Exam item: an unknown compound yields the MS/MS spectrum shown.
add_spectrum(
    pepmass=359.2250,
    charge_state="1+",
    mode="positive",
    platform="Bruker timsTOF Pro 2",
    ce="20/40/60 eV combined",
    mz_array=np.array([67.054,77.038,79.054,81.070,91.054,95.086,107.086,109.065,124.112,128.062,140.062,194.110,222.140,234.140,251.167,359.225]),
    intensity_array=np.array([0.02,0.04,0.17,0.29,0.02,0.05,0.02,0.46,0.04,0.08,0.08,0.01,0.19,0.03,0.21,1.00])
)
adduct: [M+H]+
formula: C20H27FN4O
smiles: Cc1ncnc(N2CCCC23CCN(C(=O)C2C4CCCC42)CC3)c1F
name: 8-{bicyclo[3.1.0]hexane-6-carbonyl}-1-(5-fluoro-6-methylpyrimidin-4-yl)-1,8-diazaspiro[4.5]decane
